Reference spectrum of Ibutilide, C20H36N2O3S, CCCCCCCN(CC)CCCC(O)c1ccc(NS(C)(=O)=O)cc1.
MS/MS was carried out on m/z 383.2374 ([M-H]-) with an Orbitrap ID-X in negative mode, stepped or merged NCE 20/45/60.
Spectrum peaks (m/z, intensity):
> 30 %: 209.0508 [C10H11NO2S-] 383.2359 [C20H35N2O3S-]. 5–30 %: 63.9619 [O2S-] 76.9699 [CHO2S-] 78.9854 [CH3O2S-] 208.0430 [C10H10NO2S-] 286.2406 287.2484 [C19H31N2-] 365.2253 [C20H33N2O2S-]. ≤ 5 %: 130.0656 [C9H8N-] 131.0735 [C9H9N-] 177.0380 194.0273 [C9H8NO2S-] 196.0431 [C9H10NO2S-] 198.0222 [C8H8NO3S-].
